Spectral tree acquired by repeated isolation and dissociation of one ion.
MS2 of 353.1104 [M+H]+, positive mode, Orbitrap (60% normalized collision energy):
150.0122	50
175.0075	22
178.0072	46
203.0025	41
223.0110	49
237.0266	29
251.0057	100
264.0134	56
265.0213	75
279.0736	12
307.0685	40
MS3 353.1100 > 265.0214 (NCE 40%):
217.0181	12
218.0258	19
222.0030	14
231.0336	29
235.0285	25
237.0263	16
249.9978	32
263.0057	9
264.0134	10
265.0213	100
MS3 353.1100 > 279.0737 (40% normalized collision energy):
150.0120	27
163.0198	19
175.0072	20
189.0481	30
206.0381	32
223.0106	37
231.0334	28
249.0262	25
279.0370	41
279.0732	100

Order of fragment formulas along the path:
C15H21N4O2S2+ -(C5H12O)-> C10H9N4OS2+
C15H21N4O2S2+ -(C3H6O2)-> C12H15N4S2+
Candidate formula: C15H20N4O2S2. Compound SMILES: CCCCN1CNc2c(C(=O)OCC)sc3nc(SC)nc1c23.
